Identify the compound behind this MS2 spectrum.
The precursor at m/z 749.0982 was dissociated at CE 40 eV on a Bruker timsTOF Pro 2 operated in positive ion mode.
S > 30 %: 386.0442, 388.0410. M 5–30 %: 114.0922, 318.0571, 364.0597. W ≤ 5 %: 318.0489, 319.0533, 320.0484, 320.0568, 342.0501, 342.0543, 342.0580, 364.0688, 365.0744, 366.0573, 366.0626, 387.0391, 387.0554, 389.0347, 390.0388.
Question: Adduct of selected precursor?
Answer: [2M+Na]+
Question: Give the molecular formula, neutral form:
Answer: C14H18ClNO6S
Question: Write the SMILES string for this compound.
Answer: COCC1(C(=O)O)CCCN1S(=O)(=O)c1ccc(Cl)cc1OC
